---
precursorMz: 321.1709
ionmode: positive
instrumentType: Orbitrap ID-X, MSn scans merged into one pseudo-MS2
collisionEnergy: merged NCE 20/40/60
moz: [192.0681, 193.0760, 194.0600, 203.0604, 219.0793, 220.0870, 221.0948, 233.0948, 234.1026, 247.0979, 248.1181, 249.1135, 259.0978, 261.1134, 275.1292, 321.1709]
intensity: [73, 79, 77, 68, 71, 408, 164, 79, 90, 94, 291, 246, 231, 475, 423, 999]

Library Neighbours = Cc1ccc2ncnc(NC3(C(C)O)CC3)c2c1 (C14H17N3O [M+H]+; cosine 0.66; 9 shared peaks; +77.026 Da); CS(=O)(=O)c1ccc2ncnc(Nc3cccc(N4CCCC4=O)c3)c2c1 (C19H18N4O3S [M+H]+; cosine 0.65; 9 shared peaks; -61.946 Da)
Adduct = [M+H]+
Candidate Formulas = C19H20N4O (-0.3 ppm), C11H24N6O3S (+1.8 ppm), C16H21FN4O2 (-3.8 ppm); 15 CHNOPSFCl formulas within 5 ppm
Formula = C19H20N4O
Fragments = 275.1292 C17H15N4+; 261.1134 C16H13N4+; 220.0870 C14H10N3+
Smiles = c1(-c2ccc(NC)nc2)nc(N2CCOCC2)cc2ccccc12
Name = N-methyl-5-[3-(morpholin-4-yl)isoquinolin-1-yl]pyridin-2-amine
